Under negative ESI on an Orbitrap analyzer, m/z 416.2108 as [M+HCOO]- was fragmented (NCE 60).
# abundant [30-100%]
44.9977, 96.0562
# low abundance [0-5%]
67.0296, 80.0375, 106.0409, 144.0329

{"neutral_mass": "371.2133", "precursor_ion": "C18H28F2N5O4-", "formula": "C17H27F2N5O2", "rdbe": "6", "groups": "tertiary amine, urea, morpholine, imidazole", "smiles": "O=C(NCc1nccn1C(F)F)NCC1(N2CCOCC2)CCCCC1", "name": "3-{[1-(difluoromethyl)-1H-imidazol-2-yl]methyl}-1-{[1-(morpholin-4-yl)cyclohexyl]methyl}urea"}
